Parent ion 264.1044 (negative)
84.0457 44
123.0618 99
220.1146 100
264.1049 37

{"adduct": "[M-H]-", "formula": "C14H16FNO3", "smiles": "C(CNC(=O)C1(C(=O)O)CC1)c1ccc(F)cc1C", "instrument": "Bruker timsTOF Pro 2", "collision_energy": "stepped 20/40/60 eV", "ccs": "166.2"}
